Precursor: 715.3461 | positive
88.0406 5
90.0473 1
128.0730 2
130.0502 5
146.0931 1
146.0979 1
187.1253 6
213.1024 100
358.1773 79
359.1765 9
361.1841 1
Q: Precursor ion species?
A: [2M+H]+
Q: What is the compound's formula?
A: C19H23N3O4
Q: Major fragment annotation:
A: 358.1773 C19H24N3O4+; 213.1024 C13H13N2O+; 130.0502 C5H8NO3+
Q: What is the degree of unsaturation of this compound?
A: 10
Q: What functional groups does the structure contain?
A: carboxylic acid, amide, benzene ring, morpholine, pyrazole
Q: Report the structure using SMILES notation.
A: Cc1ccc(C)c(-n2ncc(C(=O)N3CCOC(CC(=O)O)C3)c2C)c1
Q: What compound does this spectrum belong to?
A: 2-{4-[1-(2,5-dimethylphenyl)-5-methyl-1H-pyrazole-4-carbonyl]morpholin-2-yl}acetic acid
Q: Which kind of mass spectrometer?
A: Bruker timsTOF Pro 2
Q: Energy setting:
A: 60 eV
Q: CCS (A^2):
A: 265.6
